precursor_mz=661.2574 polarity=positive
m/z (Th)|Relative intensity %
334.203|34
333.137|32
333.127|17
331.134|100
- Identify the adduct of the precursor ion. [2M+H]+
- Monoisotopic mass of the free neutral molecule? 330.1247
- Molecular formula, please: C17H19ClN4O
- Which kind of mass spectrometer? Bruker timsTOF Pro 2
- CE: 20 eV
- Collision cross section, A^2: 266.7
